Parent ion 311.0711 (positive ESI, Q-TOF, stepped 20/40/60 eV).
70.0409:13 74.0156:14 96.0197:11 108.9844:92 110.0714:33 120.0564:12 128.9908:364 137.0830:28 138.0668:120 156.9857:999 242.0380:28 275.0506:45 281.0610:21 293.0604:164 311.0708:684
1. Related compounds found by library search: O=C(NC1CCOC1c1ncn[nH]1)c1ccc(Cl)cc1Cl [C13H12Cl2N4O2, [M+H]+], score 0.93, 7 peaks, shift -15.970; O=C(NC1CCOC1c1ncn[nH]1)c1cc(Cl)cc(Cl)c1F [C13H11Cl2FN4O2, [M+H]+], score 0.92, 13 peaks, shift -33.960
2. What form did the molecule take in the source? [M+H]+
3. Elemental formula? C13H12ClFN4O2
4. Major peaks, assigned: 293.0604 C13H11ClFN4O+; 275.0506 C13H9ClFN4+; 156.9857 C7H3ClFO+; 128.9908 C6H3ClF+; 108.9844 C6H2Cl+
5. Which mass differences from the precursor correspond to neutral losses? H2O (water) to 293.0604; H4O2 (two waters) to 275.0506
6. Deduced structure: O=C(NC1CCOC1c1ncn[nH]1)c1cccc(Cl)c1F
